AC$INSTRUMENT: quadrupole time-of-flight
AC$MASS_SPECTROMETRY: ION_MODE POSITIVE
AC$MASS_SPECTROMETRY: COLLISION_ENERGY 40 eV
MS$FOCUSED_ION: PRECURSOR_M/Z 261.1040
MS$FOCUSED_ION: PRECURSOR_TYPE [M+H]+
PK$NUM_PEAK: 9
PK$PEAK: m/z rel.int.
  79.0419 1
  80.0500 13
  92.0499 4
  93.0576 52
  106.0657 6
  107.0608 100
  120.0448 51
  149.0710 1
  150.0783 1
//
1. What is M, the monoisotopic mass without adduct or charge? 260.0961
2. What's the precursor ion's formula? C14H14FN2O2+
3. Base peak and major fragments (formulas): 120.0448 C7H6NO+; 107.0608 C6H7N2+; 93.0576 C6H7N+
4. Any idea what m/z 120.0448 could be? C7H6NO+
5. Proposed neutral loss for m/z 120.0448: C7H8FNO
6. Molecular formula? C14H13FN2O2
7. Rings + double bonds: 9
8. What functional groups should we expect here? amide, benzene ring, pyridine, aryl fluoride
9. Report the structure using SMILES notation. O=C(COc1ccccc1F)NCc1ccncc1
